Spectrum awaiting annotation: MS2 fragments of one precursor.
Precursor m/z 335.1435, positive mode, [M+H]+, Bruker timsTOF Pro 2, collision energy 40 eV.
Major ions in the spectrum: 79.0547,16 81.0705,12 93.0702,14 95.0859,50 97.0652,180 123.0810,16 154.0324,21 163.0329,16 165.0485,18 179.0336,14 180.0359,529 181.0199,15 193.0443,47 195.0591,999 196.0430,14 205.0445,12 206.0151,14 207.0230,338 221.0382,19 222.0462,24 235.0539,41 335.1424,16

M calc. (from [M+H]+): 335.1435 - 1.0073 = 334.1362 Da
Mass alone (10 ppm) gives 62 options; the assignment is C17H22N2O3S, error +3.3 ppm, RDBE 8.
My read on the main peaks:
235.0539 C11H11N2O2S+, loss of C6H12O
195.0591 C9H11N2OS+, loss of C8H12O2
193.0443 C9H9N2OS+, loss of C8H14O2
180.0359 C8H8N2OS+, loss of C9H15O2
97.0652 C6H9O+, loss of C11H14N2O2S
95.0859 C7H11+, loss of C10H12N2O3S
Cleavage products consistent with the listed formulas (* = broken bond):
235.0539 *CC(=O)Nc1cc2sc(C)nc2cc1OC
195.0591 *Nc1cc2sc(C)nc2cc1OC
193.0443 *Nc1cc2sc(C)nc2cc1OC
97.0652 *CC1CCCOC1
Taken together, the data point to N-(5-methoxy-2-methyl-1,3-benzothiazol-6-yl)-3-(oxan-3-yl)propanamide (C17H22N2O3S; COc1cc2nc(C)sc2cc1NC(=O)CCC1CCCOC1).
Exact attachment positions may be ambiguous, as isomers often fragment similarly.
